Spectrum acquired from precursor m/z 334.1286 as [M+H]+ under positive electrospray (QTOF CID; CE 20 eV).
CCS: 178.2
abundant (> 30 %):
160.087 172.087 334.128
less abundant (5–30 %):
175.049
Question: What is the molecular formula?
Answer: C16H14F3N5
Question: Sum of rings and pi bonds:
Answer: 11
Question: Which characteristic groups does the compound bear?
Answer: pyridine; pyrazole; trifluoromethyl
Question: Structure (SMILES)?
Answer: n1c(-c2ccncc2)c(CNc2cc(C(F)(F)F)ccn2)cn1C
